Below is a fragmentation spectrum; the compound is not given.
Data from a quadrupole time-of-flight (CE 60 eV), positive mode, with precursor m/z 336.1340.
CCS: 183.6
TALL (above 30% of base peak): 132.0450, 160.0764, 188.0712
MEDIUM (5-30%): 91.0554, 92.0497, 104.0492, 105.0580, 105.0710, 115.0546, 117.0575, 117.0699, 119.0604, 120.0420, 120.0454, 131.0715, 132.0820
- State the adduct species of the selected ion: [M+H]+
- Neutral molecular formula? C19H17N3O3
- Structure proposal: O=C1CN(C(=O)c2ccc(N3CCCC3=O)cc2)c2ccccc2N1
